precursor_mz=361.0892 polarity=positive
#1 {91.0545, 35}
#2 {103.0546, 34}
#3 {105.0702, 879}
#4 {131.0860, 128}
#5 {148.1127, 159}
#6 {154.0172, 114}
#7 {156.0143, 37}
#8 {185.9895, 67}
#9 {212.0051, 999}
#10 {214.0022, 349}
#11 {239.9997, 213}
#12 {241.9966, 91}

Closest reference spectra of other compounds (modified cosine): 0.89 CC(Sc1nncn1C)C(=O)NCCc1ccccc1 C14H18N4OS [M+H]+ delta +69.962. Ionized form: [M+H]+. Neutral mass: 360.0812. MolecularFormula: C17H17ClN4OS. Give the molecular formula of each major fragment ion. 239.9997 C9H7ClN3OS+, 212.0051 C8H7ClN3S+, 185.9895 C6H5ClN3S+, 154.0172 C6H5ClN3+, 148.1127 C10H14N+, 105.0702 C8H9+, 103.0546 C8H7+, 91.0545 C7H7+. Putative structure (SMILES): CC(Sc1nc2cc(Cl)cnc2[nH]1)C(=O)NCCc1ccccc1. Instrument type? Bruker timsTOF Pro 2. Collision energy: 40 eV. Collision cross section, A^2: 184.7.
